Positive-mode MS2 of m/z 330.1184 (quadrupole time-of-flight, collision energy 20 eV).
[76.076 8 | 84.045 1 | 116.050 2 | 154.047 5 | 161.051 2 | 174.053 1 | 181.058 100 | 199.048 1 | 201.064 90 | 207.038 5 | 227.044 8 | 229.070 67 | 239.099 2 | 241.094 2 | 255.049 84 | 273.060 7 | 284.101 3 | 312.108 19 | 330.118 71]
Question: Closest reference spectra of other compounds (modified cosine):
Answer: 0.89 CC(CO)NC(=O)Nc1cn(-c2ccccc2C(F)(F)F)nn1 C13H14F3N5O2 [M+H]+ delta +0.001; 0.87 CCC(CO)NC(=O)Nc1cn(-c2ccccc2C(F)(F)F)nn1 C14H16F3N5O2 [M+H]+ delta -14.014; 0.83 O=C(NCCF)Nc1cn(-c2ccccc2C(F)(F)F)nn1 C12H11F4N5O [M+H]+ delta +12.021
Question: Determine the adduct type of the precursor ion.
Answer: [M+H]+
Question: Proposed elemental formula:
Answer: C13H14F3N5O2
Question: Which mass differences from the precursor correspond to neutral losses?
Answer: H2O (water) to 312.108
Question: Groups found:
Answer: alcohol; urea; benzene ring; trifluoromethyl
Question: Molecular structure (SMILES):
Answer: c1ccc(-n2cc(NC(=O)NCC(C)O)nn2)c(C(F)(F)F)c1
